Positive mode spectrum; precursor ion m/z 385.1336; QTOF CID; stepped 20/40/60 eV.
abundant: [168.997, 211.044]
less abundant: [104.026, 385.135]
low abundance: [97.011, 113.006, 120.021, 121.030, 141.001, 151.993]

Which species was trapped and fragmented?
[M+H]+
What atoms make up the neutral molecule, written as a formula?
C19H20N4O3S
Canonical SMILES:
CCCS(=O)(=O)c1ccccc1C(=O)Nc1cccc(-c2ncn(C)n2)c1
Name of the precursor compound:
N-[3-(1-methyl-1H-1,2,4-triazol-3-yl)phenyl]-2-(propane-1-sulfonyl)benzamide
